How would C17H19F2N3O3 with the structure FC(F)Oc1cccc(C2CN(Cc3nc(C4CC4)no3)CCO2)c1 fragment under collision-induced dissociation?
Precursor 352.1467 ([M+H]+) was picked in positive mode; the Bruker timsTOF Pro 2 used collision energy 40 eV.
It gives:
MAJOR [above 30% of base peak]: [212.0887 [C11H12F2NO+]; 242.0993 [C12H14F2NO2+]]
MODERATE [5-30%]: [103.0542 [C8H7+]; 117.0699 [C9H9+]; 121.0649 [C8H9O+]; 144.0810 [C10H10N+]; 157.0464 [C8H7F2O+]; 171.0621 [C9H9F2O+]; 183.0591]
MINOR [below 5%]: [131.0494 [C9H7O+]]
Collision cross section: 187.2
